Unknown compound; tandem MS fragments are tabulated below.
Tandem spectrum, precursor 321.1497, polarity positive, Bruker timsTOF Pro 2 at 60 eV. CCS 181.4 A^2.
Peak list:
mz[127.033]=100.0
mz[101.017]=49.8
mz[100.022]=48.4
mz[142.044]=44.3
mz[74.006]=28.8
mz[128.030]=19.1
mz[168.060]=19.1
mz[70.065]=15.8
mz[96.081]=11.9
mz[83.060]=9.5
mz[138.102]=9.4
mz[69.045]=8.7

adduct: [M+H]+
fragments: 168.060 C7H10N3S+, 142.044 C5H8N3S+, 138.102 C7H12N3+, 127.033 C5H7N2S+, 101.017 C3H5N2S+, 96.081 C6H10N+, 83.060 C4H7N2+, 70.065 C4H8N+
formula: C14H20N6OS
groups: tertiary amine; piperazine
smiles: Cc1nsc(N2CCN(C(C)c3nc(C4CC4)no3)CC2)n1
